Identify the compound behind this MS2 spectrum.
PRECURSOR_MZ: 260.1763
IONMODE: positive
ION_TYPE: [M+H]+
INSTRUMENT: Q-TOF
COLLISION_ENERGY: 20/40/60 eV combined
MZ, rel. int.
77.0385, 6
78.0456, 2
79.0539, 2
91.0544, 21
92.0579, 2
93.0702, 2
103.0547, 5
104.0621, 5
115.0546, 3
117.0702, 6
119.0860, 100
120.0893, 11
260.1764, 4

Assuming [M+H]+, what neutral mass results? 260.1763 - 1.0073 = 259.1690 Da.
With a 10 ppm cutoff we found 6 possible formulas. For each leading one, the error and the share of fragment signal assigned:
C15H21N3O +2.2 ppm, 90%
C12H22FN3O2 -2.2 ppm, 13%
C10H21F4N3 +7.2 ppm, 1%
C8H18FN9 +8.1 ppm, 88%
Both C15H21N3O and C8H18FN9 account for the product ions equally. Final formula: C15H21N3O (+2.2 ppm, RDBE 7).
What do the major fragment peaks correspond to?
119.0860 C9H11+, loss of C6H11N3O
117.0702 C9H9+, loss of C6H13N3O
104.0621 C8H8+, loss of C7H14N3O
91.0544 C7H7+, loss of C8H15N3O; benzyl/tropylium
77.0385 C6H5+, loss of C9H17N3O; phenyl
Likely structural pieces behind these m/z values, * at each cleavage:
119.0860 *Cc1c(C)cccc1C
117.0702 *Cc1c(C)cccc1C
104.0621 *c1c(C)cccc1C
The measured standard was 5-butyl-N-[(2,6-dimethylphenyl)methyl]-1,3,4-oxadiazol-2-amine (C15H21N3O), SMILES CCCCc1nnc(NCc2c(C)cccc2C)o1.
